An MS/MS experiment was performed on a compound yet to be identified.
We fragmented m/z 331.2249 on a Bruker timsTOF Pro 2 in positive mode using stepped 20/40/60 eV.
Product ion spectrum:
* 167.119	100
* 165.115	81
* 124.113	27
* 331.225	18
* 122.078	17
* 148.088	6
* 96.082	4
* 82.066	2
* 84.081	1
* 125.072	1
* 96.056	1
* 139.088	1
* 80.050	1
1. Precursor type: [M+H]+
2. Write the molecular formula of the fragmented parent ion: C17H27N6O+
3. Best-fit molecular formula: C17H26N6O
4. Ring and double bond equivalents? 8
5. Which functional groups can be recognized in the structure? tertiary amine, urea, piperidine, piperazine
6. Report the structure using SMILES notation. O=C(NC1CCN(C2CC2)CC1)N1CCN(c2cccnn2)CC1
